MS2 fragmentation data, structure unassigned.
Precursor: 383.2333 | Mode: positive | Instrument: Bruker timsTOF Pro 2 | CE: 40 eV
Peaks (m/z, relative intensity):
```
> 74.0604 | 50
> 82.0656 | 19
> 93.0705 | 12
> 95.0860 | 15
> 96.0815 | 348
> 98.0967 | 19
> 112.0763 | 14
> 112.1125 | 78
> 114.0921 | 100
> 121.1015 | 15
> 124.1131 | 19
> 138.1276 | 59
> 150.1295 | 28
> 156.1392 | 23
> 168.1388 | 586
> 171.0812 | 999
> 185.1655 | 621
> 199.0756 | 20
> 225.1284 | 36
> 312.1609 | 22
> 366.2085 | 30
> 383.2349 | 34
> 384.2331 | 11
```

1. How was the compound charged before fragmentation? [M+H]+
2. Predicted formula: C23H30N2O3
3. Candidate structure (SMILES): COc1ccc2cccc(CC(=O)N3CCC(C4CC(N)CCO4)CC3)c2c1
